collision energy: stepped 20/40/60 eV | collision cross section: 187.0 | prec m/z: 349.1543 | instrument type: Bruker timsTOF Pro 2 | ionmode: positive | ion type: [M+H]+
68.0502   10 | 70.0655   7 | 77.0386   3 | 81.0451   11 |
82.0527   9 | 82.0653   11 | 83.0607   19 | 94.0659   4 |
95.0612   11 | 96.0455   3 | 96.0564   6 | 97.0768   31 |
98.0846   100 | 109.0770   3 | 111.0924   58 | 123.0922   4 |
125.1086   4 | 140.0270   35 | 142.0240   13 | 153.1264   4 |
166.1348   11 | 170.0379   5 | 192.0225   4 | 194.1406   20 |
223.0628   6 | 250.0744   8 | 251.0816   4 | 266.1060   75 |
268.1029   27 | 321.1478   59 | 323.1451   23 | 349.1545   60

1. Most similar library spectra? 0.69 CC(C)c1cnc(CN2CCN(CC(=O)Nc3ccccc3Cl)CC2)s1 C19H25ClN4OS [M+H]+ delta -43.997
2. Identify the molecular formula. C16H21ClN6O
3. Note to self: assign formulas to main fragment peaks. 266.1060 C13H17ClN3O+; 111.0924 C6H11N2+; 98.0846 C5H10N2+
4. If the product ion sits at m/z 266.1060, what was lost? C3H5N3
5. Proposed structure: Cn1nncc1CN1CCN(CC(=O)Nc2ccccc2Cl)CC1
